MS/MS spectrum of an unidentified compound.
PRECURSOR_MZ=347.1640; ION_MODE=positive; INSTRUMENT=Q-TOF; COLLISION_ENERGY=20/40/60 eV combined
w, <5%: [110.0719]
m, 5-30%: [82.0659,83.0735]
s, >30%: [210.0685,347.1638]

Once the [M+H]+ adduct is accounted for, M = 347.1640 - 1.0073 = 346.1567 Da.
Accurate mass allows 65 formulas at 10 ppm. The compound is C18H23ClN4O (+2.0 ppm, 9 rings plus double bonds).
Fragment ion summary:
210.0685 C11H13ClNO+, loss of C7H11N3
83.0735 C5H9N+, loss of C13H15ClN3O
82.0659 C5H8N+, loss of C13H16ClN3O
Bond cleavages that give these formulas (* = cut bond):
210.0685 *CN1CCC(Oc2ccccc2Cl)C1
83.0735 *CN1CCC(*)C1
82.0659 *CN1CCC(*)C1
This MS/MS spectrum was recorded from Cn1c(CN2CCC(Oc3ccccc3Cl)C2)nnc1C1CCC1, which has the formula C18H23ClN4O.
